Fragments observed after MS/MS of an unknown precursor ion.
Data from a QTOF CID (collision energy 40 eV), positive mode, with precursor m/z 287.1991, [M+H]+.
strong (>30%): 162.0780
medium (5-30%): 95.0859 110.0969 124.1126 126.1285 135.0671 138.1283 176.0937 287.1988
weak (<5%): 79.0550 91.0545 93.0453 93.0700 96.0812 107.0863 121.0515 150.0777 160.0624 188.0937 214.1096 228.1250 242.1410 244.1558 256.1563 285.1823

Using [M+H]+, the arithmetic 287.1991 - 1.0073 gives 286.1918 Da for M.
10 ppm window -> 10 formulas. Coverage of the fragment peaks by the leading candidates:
C12H23FN6O +0.3 ppm, 26%
C15H22N6 +4.3 ppm, 99%
C12H26N6S -7.5 ppm, 26%
C14H26N2O4 +9.0 ppm, 27%
Consensus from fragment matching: C15H22N6 (+4.3 ppm error, RDBE 8).
Consistent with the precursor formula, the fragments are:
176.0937 C8H10N5+, loss of C7H13N
162.0780 C7H8N5+, loss of C8H15N
138.1283 C9H16N+, loss of C6H7N5
135.0671 C6H7N4+, loss of C9H16N2
124.1126 C8H14N+, loss of C7H9N5
110.0969 C7H12N+, loss of C8H11N5
95.0859 C7H11+, loss of C8H12N6
Fragment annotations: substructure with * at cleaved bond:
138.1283 *CCC1(C*)CCCN(C)C1
135.0671 *c1ccc2nc(C)nn2n1
Compound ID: 7-methyl-2-{2-methyl-[1,2,4]triazolo[1,5-b]pyridazin-6-yl}-2,7-diazaspiro[4.5]decane; molecular formula C15H22N6; SMILES C1CCN(C)CC12CCN(c1ccc3nc(C)nn3n1)C2
